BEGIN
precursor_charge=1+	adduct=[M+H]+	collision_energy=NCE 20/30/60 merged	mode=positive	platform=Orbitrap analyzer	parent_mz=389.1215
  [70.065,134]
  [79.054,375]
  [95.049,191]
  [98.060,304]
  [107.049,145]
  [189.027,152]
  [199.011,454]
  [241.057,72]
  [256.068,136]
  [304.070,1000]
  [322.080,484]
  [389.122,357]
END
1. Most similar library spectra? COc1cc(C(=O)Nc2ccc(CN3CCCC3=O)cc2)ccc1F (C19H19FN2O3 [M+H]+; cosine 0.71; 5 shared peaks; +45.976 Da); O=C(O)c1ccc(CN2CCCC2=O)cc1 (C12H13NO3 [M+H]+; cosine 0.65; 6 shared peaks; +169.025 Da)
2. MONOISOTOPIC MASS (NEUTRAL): 388.1147
3. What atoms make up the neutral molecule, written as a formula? C19H15F3N4O2
4. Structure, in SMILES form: N#Cc1cc(C(=O)Nc2cccc(CN3CCCC3=O)c2)cnc1C(F)(F)F
